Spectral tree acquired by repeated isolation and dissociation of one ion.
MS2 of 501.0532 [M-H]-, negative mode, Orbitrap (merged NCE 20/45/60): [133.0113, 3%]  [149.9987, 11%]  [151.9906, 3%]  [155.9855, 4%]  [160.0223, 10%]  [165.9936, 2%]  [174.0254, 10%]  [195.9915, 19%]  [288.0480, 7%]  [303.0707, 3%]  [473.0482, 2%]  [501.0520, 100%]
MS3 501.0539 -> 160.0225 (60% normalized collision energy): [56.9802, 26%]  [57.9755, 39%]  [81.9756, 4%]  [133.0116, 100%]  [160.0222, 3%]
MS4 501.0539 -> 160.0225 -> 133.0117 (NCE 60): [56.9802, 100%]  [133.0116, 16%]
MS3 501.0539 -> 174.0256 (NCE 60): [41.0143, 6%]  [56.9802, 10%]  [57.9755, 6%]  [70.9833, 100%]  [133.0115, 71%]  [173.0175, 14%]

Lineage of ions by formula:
C24H14ClN6O3S- -(C15H8ClN5O3)-> C9H6NS- -(CHN)-> C8H5S-
formula	C24H15ClN6O3S
smiles	O=c1c(N=Nc2ccc(Cl)c([N+](=O)[O-])c2)c(-c2ccccc2)[nH]n1-c1nc(-c2ccccc2)cs1
